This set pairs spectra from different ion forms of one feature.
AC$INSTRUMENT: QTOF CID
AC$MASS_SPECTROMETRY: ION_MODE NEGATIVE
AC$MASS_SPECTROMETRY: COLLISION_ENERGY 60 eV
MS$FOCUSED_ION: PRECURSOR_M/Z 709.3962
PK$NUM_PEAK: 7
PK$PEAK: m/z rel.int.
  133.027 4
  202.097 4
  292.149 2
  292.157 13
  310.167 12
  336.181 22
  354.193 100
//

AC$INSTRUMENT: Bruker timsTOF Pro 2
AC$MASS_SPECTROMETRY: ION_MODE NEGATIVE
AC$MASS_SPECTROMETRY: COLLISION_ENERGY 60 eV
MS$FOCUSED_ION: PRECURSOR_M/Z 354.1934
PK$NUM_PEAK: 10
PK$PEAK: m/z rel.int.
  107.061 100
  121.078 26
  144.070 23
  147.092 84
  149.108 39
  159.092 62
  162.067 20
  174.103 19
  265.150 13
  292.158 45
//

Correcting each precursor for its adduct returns 355.2017 from 709.3962 as [2M-H]-, 355.2007 from 354.1934 as [M-H]-.
1. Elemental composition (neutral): C19H25N5O2
2. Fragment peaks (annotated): from the [M-H]- precursor, 292.158 C17H18N5-, 159.092 C10H11N2-, 149.108 C9H13N2-, 147.092 C9H11N2-, 107.061 C6H7N2-
3. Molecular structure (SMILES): CC1Cc2c(C(=O)N3CCc4nc(C(C)C)ncc4C3)n[nH]c2C(C)O1
